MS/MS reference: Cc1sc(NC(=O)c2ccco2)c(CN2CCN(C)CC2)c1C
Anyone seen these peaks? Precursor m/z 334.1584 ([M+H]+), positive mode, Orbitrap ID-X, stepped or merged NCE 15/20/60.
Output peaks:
[95.0124,78]
[101.1070,100]
[138.0368,12]
[166.0319,67]
[188.0526,7]
[206.0634,5]
[234.0585,83]
[334.1589,16]
